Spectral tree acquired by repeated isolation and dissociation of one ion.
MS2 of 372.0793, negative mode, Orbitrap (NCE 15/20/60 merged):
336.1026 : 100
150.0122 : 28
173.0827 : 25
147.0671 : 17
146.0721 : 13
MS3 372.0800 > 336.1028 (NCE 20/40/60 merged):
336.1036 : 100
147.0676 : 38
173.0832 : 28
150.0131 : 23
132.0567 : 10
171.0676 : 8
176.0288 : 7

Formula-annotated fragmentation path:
C16H15ClN7S- -(ClH)-> C16H14N7S-
- Which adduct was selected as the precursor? [M+Cl]-
- Assigned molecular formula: C16H15N7S
- Output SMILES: Cc1cc(NC2CN(c3ncnc4ccsc34)C2)n2nccc2n1
